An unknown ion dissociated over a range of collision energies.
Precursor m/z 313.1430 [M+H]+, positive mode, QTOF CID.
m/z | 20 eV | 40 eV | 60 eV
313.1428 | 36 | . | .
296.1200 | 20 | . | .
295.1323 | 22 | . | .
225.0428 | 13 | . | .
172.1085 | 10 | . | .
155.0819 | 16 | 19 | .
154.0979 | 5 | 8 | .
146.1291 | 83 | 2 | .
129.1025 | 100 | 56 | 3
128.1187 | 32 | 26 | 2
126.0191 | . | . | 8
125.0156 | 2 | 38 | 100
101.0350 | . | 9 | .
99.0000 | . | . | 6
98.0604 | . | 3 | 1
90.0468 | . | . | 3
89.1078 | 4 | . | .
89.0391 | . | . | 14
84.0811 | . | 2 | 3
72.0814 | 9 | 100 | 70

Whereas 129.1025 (C6H13N2O+) is the most intense fragment under gentle conditions, 125.0156 (C7H6Cl+) prevails under harsh ones.
fragments: 295.1323 C14H20ClN4O+, 225.0428 C10H10ClN2O2+, 172.1085 C7H14N3O2+, 155.0819 C7H11N2O2+, 146.1291 C6H16N3O+, 129.1025 C6H13N2O+, 128.1187 C6H14N3+, 125.0156 C7H6Cl+
formula: C14H21ClN4O2
smiles: c1cc(CNC(=O)NCC(=O)NCC(C)(C)N)ccc1Cl
